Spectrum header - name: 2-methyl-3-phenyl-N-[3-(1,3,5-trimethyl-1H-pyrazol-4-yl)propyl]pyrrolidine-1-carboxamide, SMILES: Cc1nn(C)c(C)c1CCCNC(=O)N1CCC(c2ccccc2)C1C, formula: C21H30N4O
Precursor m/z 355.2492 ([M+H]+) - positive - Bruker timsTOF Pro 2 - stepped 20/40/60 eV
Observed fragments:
- above 30% of base peak: 117.0703 [C9H9+]	145.1011 [C11H13+]	160.1125 [C11H14N+]	188.1074 [C12H14NO+]	355.2504 [C21H31N4O+]
- 5-30%: 91.0549 [C7H7+]	105.0705 [C8H9+]	115.0548 [C9H7+]	123.0922 [C7H11N2+]	130.0780 [C10H10+]	131.0857 [C10H11+]	143.0857 [C11H11+]	146.0994	151.1235 [C9H15N2+]	162.1281 [C11H16N+]	194.1293 [C10H16N3O+]
- below 5%: 129.0700 [C10H9+]
CCS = 192.0
